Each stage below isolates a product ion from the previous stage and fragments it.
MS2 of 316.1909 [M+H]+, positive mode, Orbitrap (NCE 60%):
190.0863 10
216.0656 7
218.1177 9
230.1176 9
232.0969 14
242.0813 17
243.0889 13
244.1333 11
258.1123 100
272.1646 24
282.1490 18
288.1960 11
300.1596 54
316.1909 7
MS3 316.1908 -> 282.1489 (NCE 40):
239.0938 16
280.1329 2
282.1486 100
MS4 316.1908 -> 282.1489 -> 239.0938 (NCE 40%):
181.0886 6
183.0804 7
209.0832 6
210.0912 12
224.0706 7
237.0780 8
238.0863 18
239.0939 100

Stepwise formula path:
C19H26NO3+ -(CH6O)-> C18H20NO2+ -(C3H7)-> C15H13NO2+
Question: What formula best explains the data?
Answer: C19H25NO3
Question: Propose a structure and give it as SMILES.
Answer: COc1cc2c(cc1OC)C1=CC(=O)C(CC(C)C)CN1CC2
